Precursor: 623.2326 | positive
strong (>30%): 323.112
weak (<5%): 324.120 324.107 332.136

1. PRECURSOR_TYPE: [2M+Na]+
2. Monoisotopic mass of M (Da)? 300.1222
3. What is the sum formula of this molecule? C15H16N4O3
4. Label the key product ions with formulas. 323.112 C15H16N4NaO3+
5. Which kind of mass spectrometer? Bruker timsTOF Pro 2
6. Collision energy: 20 eV
7. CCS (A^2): 249.6
